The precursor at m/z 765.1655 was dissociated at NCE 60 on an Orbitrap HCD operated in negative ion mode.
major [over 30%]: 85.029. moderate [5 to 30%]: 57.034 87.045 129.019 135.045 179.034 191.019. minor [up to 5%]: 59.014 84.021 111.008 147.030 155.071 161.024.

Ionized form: [M-H]-. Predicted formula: C37H34O18. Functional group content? carboxylic acid, ester, phenol, benzene ring. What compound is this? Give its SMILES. CC(C)C(=O)OC(C(=O)O)C(OC(=O)C=Cc1ccc(O)c(O)c1)C(OC(=O)C=Cc1ccc(O)c(O)c1)C(OC(=O)C=Cc1ccc(O)c(O)c1)C(=O)O. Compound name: 2,3,4-tris[[(E)-3-(3,4-dihydroxyphenyl)prop-2-enoyl]oxy]-5-(2-methylpropanoyloxy)hexanedioic acid.
